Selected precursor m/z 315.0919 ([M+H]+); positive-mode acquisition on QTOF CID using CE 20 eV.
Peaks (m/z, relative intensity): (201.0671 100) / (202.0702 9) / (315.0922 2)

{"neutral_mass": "314.0837", "precursor_ion": "C15H15N4O2S+", "fragments": "201.0671 C11H9N2O2+", "formula": "C15H14N4O2S", "rdbe": "11", "groups": "amide; methoxy; benzene ring; pyrazole; thiazole", "smiles": "COc1ccc(-c2n[nH]cc2C(=O)NCc2cscn2)cc1", "name": "3-(4-methoxyphenyl)-N-[(1,3-thiazol-4-yl)methyl]-1H-pyrazole-4-carboxamide"}
